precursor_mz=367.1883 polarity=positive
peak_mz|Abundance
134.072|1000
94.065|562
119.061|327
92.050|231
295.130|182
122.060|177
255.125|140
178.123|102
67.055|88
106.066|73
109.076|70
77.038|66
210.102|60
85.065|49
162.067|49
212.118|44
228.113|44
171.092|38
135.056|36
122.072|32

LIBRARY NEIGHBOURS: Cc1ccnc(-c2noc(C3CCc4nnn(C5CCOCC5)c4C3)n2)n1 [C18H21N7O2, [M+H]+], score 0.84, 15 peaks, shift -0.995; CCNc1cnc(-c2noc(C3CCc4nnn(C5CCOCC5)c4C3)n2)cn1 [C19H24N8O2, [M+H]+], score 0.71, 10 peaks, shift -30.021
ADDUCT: [M+H]+
FORMULA: C19H22N6O2
SMILES: C1COCCC1n1nnc2c1CC(c1nc(-c3cc(C)ccn3)no1)CC2
NAME: 6-[3-(4-methylpyridin-2-yl)-1,2,4-oxadiazol-5-yl]-1-(oxan-4-yl)-4,5,6,7-tetrahydro-1H-1,2,3-benzotriazole
INSTRUMENT: Bruker timsTOF Pro 2
COLLISION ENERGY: 40 eV
CCS: 188.7
